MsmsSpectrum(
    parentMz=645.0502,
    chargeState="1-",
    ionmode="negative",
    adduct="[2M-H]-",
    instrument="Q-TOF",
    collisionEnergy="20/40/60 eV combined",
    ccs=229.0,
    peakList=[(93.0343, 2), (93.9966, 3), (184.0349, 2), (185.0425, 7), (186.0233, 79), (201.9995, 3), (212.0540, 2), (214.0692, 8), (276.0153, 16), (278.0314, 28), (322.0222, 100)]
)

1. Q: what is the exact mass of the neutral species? 323.0286
2. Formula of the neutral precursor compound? C14H13NO4S2
3. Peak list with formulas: 322.0222 C14H12NO4S2-; 278.0314 C13H12NO2S2-; 93.9966 CH4NO2S-
4. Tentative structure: c1cc(S(=O)(=O)NC)ccc1Sc1ccccc1C(=O)O
